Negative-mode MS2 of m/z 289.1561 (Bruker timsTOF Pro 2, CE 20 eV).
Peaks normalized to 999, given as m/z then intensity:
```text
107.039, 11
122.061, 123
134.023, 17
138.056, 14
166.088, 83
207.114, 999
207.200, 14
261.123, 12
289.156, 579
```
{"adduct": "[M-H]-", "formula": "C16H22N2O3", "smiles": "CCN(CC(=O)Nc1cccc(OC)c1)C(=O)C1CCC1"}
